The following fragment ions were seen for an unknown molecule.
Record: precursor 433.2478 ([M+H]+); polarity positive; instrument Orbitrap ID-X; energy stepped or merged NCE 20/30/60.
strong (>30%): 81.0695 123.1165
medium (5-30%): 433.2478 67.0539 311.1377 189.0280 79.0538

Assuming [M+H]+, subtracting the adduct gives 433.2478 - 1.0073 = 432.2405 Da for the neutral.
Mass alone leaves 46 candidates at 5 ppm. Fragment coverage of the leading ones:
C23H36F3O2P +0.1 ppm, 100%
C22H33ClN6O +0.2 ppm, 100%
C22H32F4N2O2 +1.2 ppm, 100%
C27H35ClF2 +2.3 ppm, 100%
Tied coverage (C22H32F4N2O2 / C27H35ClF2). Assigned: C22H32F4N2O2 | +1.2 ppm | RDBE 6
My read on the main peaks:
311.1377 C13H19F4N2O2+, loss of C9H14
189.0280 C4H5F4N2O2+, loss of C18H28
123.1165 C9H15+, loss of C13H18F4N2O2
81.0695 C6H9+, loss of C16H24F4N2O2
79.0538 C6H7+, loss of C16H26F4N2O2
67.0539 C5H7+, loss of C17H26F4N2O2
Possible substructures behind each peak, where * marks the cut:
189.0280 *NC(=O)C(F)(F)C(F)(F)C(=O)N*
The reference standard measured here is N,N'-bis[1-(bicyclo[2.2.1]hept-2-yl)ethyl]-2,2,3,3-tetrafluorobutanediamide, C22H32F4N2O2, CC(NC(=O)C(F)(F)C(F)(F)C(=O)NC(C)C1CC2CCC1C2)C1CC2CCC1C2.
